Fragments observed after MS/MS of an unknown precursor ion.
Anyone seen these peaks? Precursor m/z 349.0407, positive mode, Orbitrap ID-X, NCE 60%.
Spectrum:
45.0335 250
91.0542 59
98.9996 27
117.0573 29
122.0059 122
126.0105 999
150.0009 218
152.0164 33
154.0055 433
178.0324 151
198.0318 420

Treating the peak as [M+H]+ leaves a neutral of 349.0407 - 1.0073 = 348.0334 Da.
Formula: C16H13ClN2O3S, -0.3 ppm, RDBE 11 (one of 69 candidates at 5 ppm).
Explaining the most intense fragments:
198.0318 C9H9ClNO2+, loss of C7H5NOS
178.0324 C9H8NOS+, loss of C7H6ClNO2
154.0055 C7H5ClNO+, loss of C9H9NO2S
150.0009 C7H4NOS+, loss of C9H10ClNO2
126.0105 C6H5ClN+, loss of C10H9NO3S
122.0059 C6H4NS+, loss of C10H10ClNO3
45.0335 C2H5O+, loss of C14H9ClN2O2S
Fragmentation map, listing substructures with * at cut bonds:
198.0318 *CCOC(=O)Nc1ccc(Cl)cc1
178.0324 *CCSc1nc2ccccc2o1
154.0055 *C(=O)Nc1ccc(Cl)cc1
150.0009 *Sc1nc2ccccc2o1
It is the C16H13ClN2O3S compound drawn as O=C(Nc1ccc(Cl)cc1)OCCSc1nc2ccccc2o1.
